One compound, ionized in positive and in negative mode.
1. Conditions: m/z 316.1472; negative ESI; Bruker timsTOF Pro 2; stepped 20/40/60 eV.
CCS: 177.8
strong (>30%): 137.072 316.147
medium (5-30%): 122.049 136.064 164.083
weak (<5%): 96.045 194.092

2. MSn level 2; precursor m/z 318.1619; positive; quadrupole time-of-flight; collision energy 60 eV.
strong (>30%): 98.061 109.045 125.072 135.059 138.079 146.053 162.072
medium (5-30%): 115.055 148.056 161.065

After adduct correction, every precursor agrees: 317.1545 from 316.1472 as [M-H]-; 317.1546 from 318.1619 as [M+H]+.
Which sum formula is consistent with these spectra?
C17H20FN3O2
Main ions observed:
from the [M+H]+ precursor, 162.072 C10H9FN+; 146.053 C10H7F+; 138.079 C7H10N2O+; 109.045 C7H6F+; 98.061 C5H8NO+
Report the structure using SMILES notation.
CCc1cc(O)nc(CN2CC(O)CC2c2ccc(F)cc2)n1
